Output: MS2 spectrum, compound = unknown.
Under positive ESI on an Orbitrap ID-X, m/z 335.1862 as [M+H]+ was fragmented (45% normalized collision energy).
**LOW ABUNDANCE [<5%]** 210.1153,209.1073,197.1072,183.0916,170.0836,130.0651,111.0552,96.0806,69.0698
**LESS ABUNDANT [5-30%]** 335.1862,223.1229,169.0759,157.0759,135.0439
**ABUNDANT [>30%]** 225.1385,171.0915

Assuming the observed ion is [M+H]+, M is 335.1862 - 1.0073 = 334.1789 Da.
Got 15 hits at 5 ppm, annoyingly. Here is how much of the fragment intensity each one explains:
C10H20F2N10O -0.1 ppm, 92%
C20H22N4O -1.3 ppm, 98%
C13H19FN10 +3.3 ppm, 96%
m/z 111.0552: C5H7N2O+ (C20H22N4O); unassigned (C13H19FN10).
On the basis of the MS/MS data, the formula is C20H22N4O (-1.3 ppm; 12 rings and double bonds).
Fragment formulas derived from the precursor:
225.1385 C15H17N2+, loss of C5H6N2O
223.1229 C15H15N2+, loss of C5H8N2O
210.1153 C14H14N2+, loss of C6H9N2O
209.1073 C14H13N2+, loss of C6H10N2O
171.0915 C11H11N2+, loss of C9H12N2O
169.0759 C11H9N2+, loss of C9H14N2O
157.0759 C10H9N2+, loss of C10H14N2O
All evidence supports C20H22N4O with the connectivity Cc1cnc(OCC2CCCN(c3ccnc4ccccc34)C2)nc1.
